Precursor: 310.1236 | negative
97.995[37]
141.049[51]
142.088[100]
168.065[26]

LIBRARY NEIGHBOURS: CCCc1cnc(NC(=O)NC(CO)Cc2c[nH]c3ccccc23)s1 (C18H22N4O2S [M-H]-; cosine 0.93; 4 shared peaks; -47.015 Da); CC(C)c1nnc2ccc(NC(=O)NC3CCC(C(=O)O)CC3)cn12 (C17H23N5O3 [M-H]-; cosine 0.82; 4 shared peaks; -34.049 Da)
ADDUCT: [M-H]-
NEUTRAL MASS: 311.1304
FORMULA: C14H21N3O3S
PRECURSOR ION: C14H20N3O3S-
RDBE: 6
SMILES: C1CC(C(=O)O)CCC1NC(=O)Nc1ncc(C(C)C)s1
INSTRUMENT: Bruker timsTOF Pro 2
COLLISION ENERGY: 40 eV
CCS: 181.7
